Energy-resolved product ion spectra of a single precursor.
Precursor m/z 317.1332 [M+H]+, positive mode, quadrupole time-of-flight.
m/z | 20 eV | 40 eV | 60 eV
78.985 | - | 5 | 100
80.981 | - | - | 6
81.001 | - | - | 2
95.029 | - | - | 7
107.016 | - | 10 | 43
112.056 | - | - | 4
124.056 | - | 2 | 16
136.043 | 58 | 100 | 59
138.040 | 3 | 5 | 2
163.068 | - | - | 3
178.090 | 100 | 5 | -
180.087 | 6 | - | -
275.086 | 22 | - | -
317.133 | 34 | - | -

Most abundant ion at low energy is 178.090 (C7H16NO2S+); at high energy it is 78.985 (CH3O2S+).
FRAGMENTS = 275.086 C11H16FN2O3S+; 178.090 C7H16NO2S+; 136.043 C4H10NO2S+; 124.056 C7H7FN+; 107.016 C3H7O2S+; 78.985 CH3O2S+
FORMULA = C14H21FN2O3S
NAME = N-(4-fluorophenyl)-2-[(2-methanesulfonylethyl)(propan-2-yl)amino]acetamide
SMILES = CC(C)N(CCS(C)(=O)=O)CC(=O)Nc1ccc(F)cc1
